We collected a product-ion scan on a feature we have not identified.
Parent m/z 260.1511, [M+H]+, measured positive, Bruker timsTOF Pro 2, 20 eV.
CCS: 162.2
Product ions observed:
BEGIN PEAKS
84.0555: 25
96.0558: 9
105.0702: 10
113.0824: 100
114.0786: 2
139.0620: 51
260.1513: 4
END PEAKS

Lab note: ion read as [M+H]+, so M = 260.1511 - 1.0073 = 259.1438 Da.
We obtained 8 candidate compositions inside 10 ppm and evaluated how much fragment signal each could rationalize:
C13H17N5O +2.0 ppm, 100%
C10H18FN5O2 -2.4 ppm, 100%
C11H22N3O2P -4.4 ppm, 100%
C12H22ClN3O -5.1 ppm, 95%
C12H21NO5 +7.1 ppm, 94%
Tie-break: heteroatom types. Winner C13H17N5O (+2.0 ppm, RDBE 8); runner-up C10H18FN5O2 needs more element kinds.
Going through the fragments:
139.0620 C5H7N4O+, loss of C8H11N
113.0824 C4H9N4+, loss of C9H9NO
105.0702 C8H9+, loss of C5H9N5O
96.0558 C4H6N3+, loss of C9H12N2O
84.0555 C3H6N3+, loss of C10H12N2O
Annotated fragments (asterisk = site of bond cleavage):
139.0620 *C(=O)NCc1nncn1C
113.0824 *NCc1nncn1C
105.0702 *Cc1cccc(C)c1
96.0558 *Cc1nncn1C
Here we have 3-[(4-methyl-4H-1,2,4-triazol-3-yl)methyl]-1-[(3-methylphenyl)methyl]urea, C13H17N5O, whose SMILES is Cc1cccc(CNC(=O)NCc2nncn2C)c1.
